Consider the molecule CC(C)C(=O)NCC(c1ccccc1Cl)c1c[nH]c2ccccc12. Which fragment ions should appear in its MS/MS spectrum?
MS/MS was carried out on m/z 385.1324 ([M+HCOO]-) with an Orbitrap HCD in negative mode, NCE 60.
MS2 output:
[41.9980,9.4]; [44.9976,100.0]
[86.0604,65.4]; [130.0654,18.5]
[157.0762,74.9]; [204.0807,19.5]
[227.1179,37.8]; [239.0492,7.7]
